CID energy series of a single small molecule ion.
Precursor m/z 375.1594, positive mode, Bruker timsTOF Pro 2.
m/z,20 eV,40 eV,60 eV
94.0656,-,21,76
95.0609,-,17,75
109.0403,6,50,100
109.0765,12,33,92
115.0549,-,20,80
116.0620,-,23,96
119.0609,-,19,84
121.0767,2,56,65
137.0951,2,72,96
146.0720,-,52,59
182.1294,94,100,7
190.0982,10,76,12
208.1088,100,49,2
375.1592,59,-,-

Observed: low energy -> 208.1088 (C10H14N3O2+) base peak; high energy -> 109.0403 (C5H5N2O+) base peak.
ADDUCT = [M+H]+
FORMULA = C19H23ClN4O2
SMILES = C1COC(C)(c2cnn(C)c2)CN1C(=O)NC1CC1c1ccc(Cl)cc1
NAME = N-[(1R,2S)-2-(4-chlorophenyl)cyclopropyl]-2-methyl-2-(1-methyl-1H-pyrazol-4-yl)morpholine-4-carboxamide
